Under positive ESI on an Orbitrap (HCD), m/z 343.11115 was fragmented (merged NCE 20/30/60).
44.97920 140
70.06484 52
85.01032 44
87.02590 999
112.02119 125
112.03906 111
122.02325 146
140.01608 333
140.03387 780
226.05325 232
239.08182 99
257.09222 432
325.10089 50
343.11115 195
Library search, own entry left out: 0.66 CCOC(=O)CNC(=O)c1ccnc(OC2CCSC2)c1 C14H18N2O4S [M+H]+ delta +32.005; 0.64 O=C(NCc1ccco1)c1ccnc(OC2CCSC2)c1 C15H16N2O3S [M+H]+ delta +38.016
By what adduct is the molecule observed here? [M+H]+
Candidate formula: C18H18N2O3S
Parent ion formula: C18H19N2O3S+
Canonical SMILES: CC(=O)c1cccc(NC(=O)c2cccnc2OC2CCSC2)c1
